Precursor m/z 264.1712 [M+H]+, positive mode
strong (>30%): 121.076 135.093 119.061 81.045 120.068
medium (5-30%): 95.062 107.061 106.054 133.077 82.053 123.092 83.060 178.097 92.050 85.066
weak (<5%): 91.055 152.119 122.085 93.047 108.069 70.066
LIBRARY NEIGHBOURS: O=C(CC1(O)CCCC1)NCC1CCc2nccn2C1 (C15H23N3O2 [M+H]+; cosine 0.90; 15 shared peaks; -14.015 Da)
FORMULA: C14H21N3O2
SMILES: O=C(NCC1CCc2nccn2C1)C1CCCOC1
NAME: N-({5H,6H,7H,8H-imidazo[1,2-a]pyridin-6-yl}methyl)oxane-3-carboxamide
INSTRUMENT: Bruker timsTOF Pro 2
COLLISION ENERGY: 60 eV
CCS: 161.4
